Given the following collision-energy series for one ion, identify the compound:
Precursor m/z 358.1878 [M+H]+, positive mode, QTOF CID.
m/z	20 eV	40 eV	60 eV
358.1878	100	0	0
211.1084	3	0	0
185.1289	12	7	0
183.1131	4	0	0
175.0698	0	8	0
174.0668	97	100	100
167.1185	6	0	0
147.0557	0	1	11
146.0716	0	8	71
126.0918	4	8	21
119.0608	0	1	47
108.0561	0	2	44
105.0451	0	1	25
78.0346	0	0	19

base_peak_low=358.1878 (C18H24N5O3+); base_peak_high=174.0668 (C9H8N3O+)
Main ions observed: 185.1289 C9H17N2O2+, 174.0668 C9H8N3O+, 147.0557 C8H7N2O+, 146.0716 C8H8N3+, 126.0918 C7H12NO+, 119.0608 C7H7N2+, 105.0451 C6H5N2+, 78.0346 C5H4N+. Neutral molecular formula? C18H23N5O3. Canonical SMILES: CNC(=O)C12CCOCC1CN(C(=O)c1cnc3cc(C)nn3c1C)C2.
